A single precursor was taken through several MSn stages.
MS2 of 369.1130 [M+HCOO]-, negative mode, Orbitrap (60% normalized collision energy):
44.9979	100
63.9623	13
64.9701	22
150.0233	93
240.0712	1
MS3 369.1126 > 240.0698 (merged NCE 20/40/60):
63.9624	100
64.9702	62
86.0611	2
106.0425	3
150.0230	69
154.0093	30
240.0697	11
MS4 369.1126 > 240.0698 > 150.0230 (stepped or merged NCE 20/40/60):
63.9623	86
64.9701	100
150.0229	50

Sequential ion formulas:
C16H21N2O6S- -(C5H7NO3)-> C11H14NO3S- -(C7H6)-> C4H8NO3S-
FORMULA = C15H20N2O4S
SMILES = N(C(=O)c1cc(S(=O)(=O)N2CCOCC2)ccc1C)C1CC1
